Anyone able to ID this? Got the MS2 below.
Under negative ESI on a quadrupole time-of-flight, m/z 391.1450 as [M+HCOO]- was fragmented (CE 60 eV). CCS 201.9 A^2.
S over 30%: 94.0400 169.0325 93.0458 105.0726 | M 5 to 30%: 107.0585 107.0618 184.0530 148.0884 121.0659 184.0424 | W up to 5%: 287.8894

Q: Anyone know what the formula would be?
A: C17H22N4O2S
Q: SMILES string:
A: CCc1ccccc1S(=O)(=O)N1CCC(Nc2cccnn2)CC1
